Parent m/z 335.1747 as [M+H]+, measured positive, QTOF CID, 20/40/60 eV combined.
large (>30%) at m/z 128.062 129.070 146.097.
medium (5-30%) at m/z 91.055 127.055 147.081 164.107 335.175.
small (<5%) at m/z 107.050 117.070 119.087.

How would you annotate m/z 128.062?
C10H8+
What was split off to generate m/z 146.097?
C11H11NO2
Any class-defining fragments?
91.055 = benzyl/tropylium
What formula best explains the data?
C21H22N2O2
Suggested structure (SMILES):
CC(NC(=O)NC1C2Cc3ccccc3C21)C1COc2ccccc21
What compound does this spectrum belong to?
3-{1H,1aH,6H,6aH-cyclopropa[a]inden-1-yl}-1-[1-(2,3-dihydro-1-benzofuran-3-yl)ethyl]urea
